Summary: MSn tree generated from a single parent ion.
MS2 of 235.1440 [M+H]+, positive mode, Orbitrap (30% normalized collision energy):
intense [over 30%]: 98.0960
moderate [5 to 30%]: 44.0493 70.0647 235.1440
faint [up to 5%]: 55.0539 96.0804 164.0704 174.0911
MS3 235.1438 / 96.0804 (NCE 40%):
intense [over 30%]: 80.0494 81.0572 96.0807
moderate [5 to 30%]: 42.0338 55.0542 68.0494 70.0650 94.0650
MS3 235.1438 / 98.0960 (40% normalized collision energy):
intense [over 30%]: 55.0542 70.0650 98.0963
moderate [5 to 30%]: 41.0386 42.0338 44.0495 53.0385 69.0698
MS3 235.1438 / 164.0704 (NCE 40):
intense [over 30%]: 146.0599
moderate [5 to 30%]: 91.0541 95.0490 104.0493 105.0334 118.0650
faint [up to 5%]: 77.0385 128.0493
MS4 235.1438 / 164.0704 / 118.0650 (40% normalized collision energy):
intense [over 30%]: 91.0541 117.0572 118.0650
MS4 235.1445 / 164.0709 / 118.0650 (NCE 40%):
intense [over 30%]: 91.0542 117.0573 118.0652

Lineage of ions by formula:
C13H19N2O2+, minus C7H9NO2 gives C6H10N+
C13H19N2O2+, minus C7H7NO2 gives C6H12N+
C13H19N2O2+, minus C4H9N gives C9H10NO2+, minus CH2O2 gives C8H8N+
C13H19N2O2+, minus C4H9N gives C9H10NO2+, minus CH2O2 gives C8H8N+
FORMULA: C13H18N2O2
SMILES: CN1CCC(Nc2ccccc2C(=O)O)CC1
NAME: 2-[(1-methylpiperidin-4-yl)amino]benzoic acid
